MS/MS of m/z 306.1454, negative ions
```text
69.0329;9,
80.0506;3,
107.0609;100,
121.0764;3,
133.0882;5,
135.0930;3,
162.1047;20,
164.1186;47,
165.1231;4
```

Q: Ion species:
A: [M-H]-
Q: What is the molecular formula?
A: C15H21N3O4
Q: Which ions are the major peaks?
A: 164.1186 C9H14N3-; 162.1047 C9H12N3-; 107.0609 C6H7N2-
Q: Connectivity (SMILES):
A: Cc1nc(C2CCN(C(=O)OCC3CC3)CC2)[nH]c1C(=O)O
Q: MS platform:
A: Bruker timsTOF Pro 2
Q: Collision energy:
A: 60 eV
Q: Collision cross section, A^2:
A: 192.3
